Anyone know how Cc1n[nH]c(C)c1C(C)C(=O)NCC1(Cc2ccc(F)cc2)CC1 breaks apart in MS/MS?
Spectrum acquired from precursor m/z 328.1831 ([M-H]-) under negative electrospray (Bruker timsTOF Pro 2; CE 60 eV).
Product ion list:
m/z 95.0624, 59 / 107.0616, 23 = C6H7N2- / 121.0765, 100 = C7H9N2- / 123.0943, 3 / 133.0444, 6 = C9H6F- / 134.0404, 2 / 146.0611, 4 / 147.0587, 2 / 159.0605, 4 = C11H8F- / 161.0754, 3 = C11H10F-.
CCS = 176.3
